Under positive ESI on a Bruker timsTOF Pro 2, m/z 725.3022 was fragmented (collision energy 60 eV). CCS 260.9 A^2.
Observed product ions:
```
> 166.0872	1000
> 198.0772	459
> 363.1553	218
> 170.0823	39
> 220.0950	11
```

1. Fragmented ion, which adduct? [2M+H]+
2. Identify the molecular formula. C18H22N2O6
3. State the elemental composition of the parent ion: C36H45N4O12+
4. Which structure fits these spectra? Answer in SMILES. COc1cc(OC)cc(N2CC(C(=O)N3CCC(C(=O)O)C3)CC2=O)c1
